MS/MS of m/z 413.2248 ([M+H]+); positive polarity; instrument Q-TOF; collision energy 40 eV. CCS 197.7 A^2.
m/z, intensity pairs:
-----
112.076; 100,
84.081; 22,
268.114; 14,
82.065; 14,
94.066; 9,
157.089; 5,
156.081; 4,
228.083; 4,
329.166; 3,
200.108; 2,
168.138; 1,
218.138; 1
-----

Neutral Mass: 412.2162
Formula: C24H29FN2O3
Precursor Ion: C24H30FN2O3+
Fragments: 329.166 C19H22FN2O2+, 268.114 C17H15FNO+, 228.083 C14H11FNO+, 112.076 C6H10NO+, 94.066 C6H8N+, 84.081 C5H10N+, 82.065 C5H8N+
Groups: amide; benzene ring; piperidine; aryl fluoride
Smiles: CC(C)(C)C(=O)N1CCC(C(=O)Nc2cccc(COc3cccc(F)c3)c2)CC1
